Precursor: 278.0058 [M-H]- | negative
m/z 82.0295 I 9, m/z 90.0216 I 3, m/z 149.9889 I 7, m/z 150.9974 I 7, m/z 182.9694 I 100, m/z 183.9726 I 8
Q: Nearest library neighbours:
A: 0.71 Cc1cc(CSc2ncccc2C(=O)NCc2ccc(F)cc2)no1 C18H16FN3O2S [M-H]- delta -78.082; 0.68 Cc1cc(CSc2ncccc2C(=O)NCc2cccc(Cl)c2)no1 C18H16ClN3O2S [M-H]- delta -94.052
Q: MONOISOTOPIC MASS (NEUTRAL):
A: 279.0136
Q: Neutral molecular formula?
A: C11H9N3O2S2
Q: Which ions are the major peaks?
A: 182.9694 C6H3N2OS2-, 150.9974 C6H3N2OS-, 82.0295 C4H4NO-
Q: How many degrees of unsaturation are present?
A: 9
Q: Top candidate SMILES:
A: Cc1cc(CSc2nc3sccc3c(=O)[nH]2)no1
Q: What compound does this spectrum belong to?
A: 2-{[(5-methyl-1,2-oxazol-3-yl)methyl]sulfanyl}-3H,4H-thieno[2,3-d]pyrimidin-4-one
Q: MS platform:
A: Bruker timsTOF Pro 2
Q: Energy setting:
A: 40 eV
Q: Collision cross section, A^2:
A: 160.9
